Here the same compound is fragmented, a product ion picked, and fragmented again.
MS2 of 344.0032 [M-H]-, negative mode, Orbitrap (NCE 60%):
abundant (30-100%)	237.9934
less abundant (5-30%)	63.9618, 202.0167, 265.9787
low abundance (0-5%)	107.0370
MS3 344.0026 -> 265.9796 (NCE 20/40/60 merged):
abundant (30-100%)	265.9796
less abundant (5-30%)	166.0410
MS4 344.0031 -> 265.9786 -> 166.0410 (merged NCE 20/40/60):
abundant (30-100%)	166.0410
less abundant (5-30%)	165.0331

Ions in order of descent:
C13H12Cl2N3O2S- -(C3H7Cl)-> C10H5ClN3O2S-
formula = C13H13Cl2N3O2S
smiles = CC(C)S(=O)(=O)c1ccccc1Nc1nc(Cl)ncc1Cl
